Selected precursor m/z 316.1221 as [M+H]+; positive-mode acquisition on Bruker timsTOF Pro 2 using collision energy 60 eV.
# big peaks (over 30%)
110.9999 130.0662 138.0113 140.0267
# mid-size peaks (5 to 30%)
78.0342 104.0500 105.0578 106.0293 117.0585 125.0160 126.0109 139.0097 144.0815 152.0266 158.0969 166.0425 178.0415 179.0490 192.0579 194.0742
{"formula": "C17H18ClN3O", "smiles": "O=C(NC1CCN(c2ccc(Cl)cc2)CC1)c1ccncc1"}
